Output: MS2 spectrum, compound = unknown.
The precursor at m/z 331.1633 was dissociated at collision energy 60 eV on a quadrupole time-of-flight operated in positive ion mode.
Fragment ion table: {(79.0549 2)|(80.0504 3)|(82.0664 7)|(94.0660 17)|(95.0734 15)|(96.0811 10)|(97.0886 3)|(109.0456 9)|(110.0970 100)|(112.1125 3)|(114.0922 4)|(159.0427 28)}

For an [M+H]+ ion, the uncharged species has mass 331.1633 - 1.0073 = 330.1560 Da.
Entry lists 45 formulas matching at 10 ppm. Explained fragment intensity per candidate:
C11H19FN8O3 -1.2 ppm, 86%
C16H21F3N2O2 +1.5 ppm, 100%
C14H18N8O2 +2.3 ppm, 95%
C18H22N2O4 -5.9 ppm, 95%
C13H22N4O6 +6.3 ppm, 95%
Top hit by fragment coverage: C16H21F3N2O2 [+1.5 ppm, RDBE 6]
Observed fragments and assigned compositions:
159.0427 C8H6F3+, loss of C8H16N2O2
114.0922 C6H12NO+, loss of C10H10F3NO
110.0970 C7H12N+, loss of C9H10F3NO2
96.0811 C6H10N+, loss of C10H12F3NO2
95.0734 C6H9N+, loss of C10H13F3NO2
82.0664 C5H8N+, loss of C11H14F3NO2
Assign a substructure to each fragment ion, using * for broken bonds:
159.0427 *Cc1ccc(C(F)(F)F)cc1
114.0922 *C1(O)CCCN(C)C1
110.0970 *CC1(*)CCCN(C)C1
96.0811 *C1(*)CCCN(C)C1
Top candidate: 2-(3-hydroxy-1-methylpiperidin-3-yl)-N-{[4-(trifluoromethyl)phenyl]methyl}acetamide, C16H21F3N2O2, SMILES CN1CCCC(O)(CC(=O)NCc2ccc(C(F)(F)F)cc2)C1
Why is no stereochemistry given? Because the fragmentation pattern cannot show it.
